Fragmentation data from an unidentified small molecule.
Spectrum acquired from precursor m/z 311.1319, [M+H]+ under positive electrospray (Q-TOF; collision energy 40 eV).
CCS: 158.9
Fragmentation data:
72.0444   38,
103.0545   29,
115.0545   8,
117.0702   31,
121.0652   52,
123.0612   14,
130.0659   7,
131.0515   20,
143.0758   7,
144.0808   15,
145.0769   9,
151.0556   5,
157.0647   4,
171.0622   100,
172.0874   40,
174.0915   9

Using [M+H]+, the arithmetic 311.1319 - 1.0073 gives 310.1246 Da for M.
37 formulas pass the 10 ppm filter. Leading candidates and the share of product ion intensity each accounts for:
C15H20FN2O2P -0.1 ppm, 100%
C14H16F2N4O2 +1.6 ppm, 100%
C17H15FN4O +5.3 ppm, 95%
C14H19FN4OS -5.6 ppm, 100%
Fragment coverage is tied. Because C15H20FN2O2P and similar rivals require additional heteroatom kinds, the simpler C14H16F2N4O2 is chosen (+1.6 ppm; RDBE 8).
Interpreting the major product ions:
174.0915 C11H12NO+, loss of C3H5F2N3O
171.0622 C9H9F2O+, loss of C5H8N4O
157.0647 C11H9O+, loss of C3H8F2N4O
151.0556 C9H8FO+, loss of C5H9FN4O
144.0808 C10H10N+, loss of C4H7F2N3O2
121.0652 C8H9O+, loss of C6H8F2N4O
103.0545 C8H7+, loss of C6H10F2N4O2
72.0444 C3H6NO+, loss of C11H11F2N3O
Best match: N-{1-[3-(difluoromethoxy)phenyl]ethyl}-3-(1H-1,2,4-triazol-1-yl)propanamide (C14H16F2N4O2), SMILES CC(NC(=O)CCn1cncn1)c1cccc(OC(F)F)c1
